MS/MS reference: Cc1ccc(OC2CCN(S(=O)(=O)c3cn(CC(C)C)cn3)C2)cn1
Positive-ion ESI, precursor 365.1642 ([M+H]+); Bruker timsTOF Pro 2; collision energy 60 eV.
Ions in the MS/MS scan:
67.042 (4), 68.050 (7), 80.050 (4), 82.066 (10), 87.001 (2), 92.050 (3), 94.029 (5), 110.061 (100), 114.997 (3), 130.992 (5), 187.053 (3), 200.049 (3)
